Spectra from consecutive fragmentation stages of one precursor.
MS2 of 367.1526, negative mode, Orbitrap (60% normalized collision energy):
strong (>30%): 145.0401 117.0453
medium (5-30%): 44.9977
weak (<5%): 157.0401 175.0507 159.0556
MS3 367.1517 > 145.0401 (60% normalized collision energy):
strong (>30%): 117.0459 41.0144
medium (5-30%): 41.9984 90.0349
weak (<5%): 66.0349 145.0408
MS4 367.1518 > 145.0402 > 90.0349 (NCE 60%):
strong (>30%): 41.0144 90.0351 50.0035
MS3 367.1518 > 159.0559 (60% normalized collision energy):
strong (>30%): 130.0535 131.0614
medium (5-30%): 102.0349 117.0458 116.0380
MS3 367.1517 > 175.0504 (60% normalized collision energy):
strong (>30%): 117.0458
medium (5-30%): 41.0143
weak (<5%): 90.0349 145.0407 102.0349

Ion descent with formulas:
C18H19N6O3- -(C10H14N4O2)-> C8H5N2O- -(C2HNO)-> C6H4N-
C18H19N6O3- -(C9H12N4O2)-> C9H7N2O-
C18H19N6O3- -(C9H12N4O)-> C9H7N2O2-
What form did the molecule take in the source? [M-H]-. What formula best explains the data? C18H20N6O3. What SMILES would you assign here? c12ccccc1nc(C(O)C(O)C(=O)N1CCN(c3ncccn3)CC1)[nH]2.
